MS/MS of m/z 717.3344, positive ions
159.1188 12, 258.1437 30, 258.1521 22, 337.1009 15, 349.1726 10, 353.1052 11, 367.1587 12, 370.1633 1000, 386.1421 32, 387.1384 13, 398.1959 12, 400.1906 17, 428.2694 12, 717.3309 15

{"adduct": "[2M+Na]+", "formula": "C19H25NO5", "groups": "carboxylic acid, amide, methoxy, benzene ring", "smiles": "O(C)c1ccc(C)cc1C1(CNC(=O)C2CC2C(=O)O)CCOCC1", "name": "2-({[4-(2-methoxy-5-methylphenyl)oxan-4-yl]methyl}carbamoyl)cyclopropane-1-carboxylic acid", "instrument": "Bruker timsTOF Pro 2", "collision_energy": "20/40/60 eV combined", "ccs": "262.7"}
